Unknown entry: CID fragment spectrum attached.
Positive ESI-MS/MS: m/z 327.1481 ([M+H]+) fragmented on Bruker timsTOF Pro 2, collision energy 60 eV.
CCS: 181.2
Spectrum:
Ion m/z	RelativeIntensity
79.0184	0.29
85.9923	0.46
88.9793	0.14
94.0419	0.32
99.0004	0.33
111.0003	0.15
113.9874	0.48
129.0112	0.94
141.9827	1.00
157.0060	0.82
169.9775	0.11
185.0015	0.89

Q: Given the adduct [M+H]+, what is the neutral mass? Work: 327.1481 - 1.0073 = 326.1408 Da.
Mass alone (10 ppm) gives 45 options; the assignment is C16H23ClN2O3, error +3.4 ppm, RDBE 6.
Explained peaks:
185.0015 C8H6ClO3+, loss of C8H18N2
157.0060 C7H6ClO2+, loss of C9H18N2O
129.0112 C6H6ClO+, loss of C10H18N2O2
111.0003 C6H4Cl+, loss of C10H20N2O3
79.0184 C5H3O+, loss of C11H21ClN2O2
Substructure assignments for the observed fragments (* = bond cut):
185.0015 *Oc1c(Cl)cc(C(*)=O)cc1OC
157.0060 *Oc1c(Cl)cc(*)cc1OC
It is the C16H23ClN2O3 compound drawn as COc1cc(C(=O)N2CCNC(C)C2)cc(Cl)c1OC(C)C.
